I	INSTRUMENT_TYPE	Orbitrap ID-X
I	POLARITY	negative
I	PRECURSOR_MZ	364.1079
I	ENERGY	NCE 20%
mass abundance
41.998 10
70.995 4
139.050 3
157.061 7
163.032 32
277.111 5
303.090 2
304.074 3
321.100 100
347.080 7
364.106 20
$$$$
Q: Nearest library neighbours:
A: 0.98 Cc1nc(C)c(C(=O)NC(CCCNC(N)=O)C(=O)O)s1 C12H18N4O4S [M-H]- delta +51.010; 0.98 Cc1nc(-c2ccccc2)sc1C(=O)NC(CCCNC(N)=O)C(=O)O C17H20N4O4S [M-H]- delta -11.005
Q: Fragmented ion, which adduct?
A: [M-H]-
Q: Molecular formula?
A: C15H19N5O4S
Q: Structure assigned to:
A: EiM08-09953
Q: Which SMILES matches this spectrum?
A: Cc1nc(-n2cccc2)sc1C(=O)NC(CCCNC(N)=O)C(=O)O
